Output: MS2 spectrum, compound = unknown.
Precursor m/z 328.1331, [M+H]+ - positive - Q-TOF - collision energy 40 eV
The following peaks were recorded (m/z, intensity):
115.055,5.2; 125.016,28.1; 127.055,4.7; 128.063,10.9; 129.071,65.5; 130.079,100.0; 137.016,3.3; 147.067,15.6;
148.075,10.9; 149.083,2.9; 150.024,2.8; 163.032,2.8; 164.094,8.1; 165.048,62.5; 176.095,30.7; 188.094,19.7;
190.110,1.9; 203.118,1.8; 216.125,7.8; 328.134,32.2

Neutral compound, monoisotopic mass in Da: 327.1251
What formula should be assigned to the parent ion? C17H19ClN5+
Base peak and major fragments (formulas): 216.125 C11H14N5+, 165.048 C10H10Cl+, 148.075 C7H8N4+, 130.079 C10H10+, 129.071 C10H9+, 128.063 C10H8+, 125.016 C7H6Cl+, 115.055 C9H7+
m/z 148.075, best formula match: C7H8N4+
Neutral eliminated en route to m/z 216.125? C6H5Cl
Any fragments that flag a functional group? 125.016 = chlorobenzyl
Candidate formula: C17H18ClN5
Number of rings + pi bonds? 11
Groups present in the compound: aniline nitrogen, benzene ring, pyrrolidine, pyrazole, pyrimidine, aryl chloride
Deduced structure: Cc1nc(N2CCCC2c2ccc(Cl)cc2)c2cnn(C)c2n1
